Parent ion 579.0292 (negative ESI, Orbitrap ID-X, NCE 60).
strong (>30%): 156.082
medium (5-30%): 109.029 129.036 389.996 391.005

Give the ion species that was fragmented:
[M+HCOO]-
Monoisotopic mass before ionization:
534.0316
Precursor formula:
C26H19Cl3FN2O6-
Major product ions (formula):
156.082 C11H10N-
Annotation, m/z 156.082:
C11H10N-
Interpret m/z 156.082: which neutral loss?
C15H9Cl3FNO6
Deduce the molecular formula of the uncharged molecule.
C25H18Cl3FN2O4
Rings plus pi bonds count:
16
Detected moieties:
carboxylic acid, benzene ring, indole, aryl chloride
Inferred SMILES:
Cc1cn(C(=O)c2c(-c3c(Cl)cc(Cl)cc3Cl)noc2C(C)(C)F)c2cccc(C=CC(=O)O)c12
What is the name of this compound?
Safusidenib
